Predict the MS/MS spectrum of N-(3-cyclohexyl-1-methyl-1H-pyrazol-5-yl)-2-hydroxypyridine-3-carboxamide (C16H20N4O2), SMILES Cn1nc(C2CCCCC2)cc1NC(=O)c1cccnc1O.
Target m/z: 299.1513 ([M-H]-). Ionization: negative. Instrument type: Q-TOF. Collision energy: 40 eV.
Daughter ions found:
-----
94.029[79%] <C5H4NO->
149.108[12%] <C9H13N2->
163.112[39%]
178.135[59%] <C10H16N3->
255.161[24%] <C15H19N4->
281.140[13%] <C16H17N4O->
299.151[100%] <C16H19N4O2->
-----
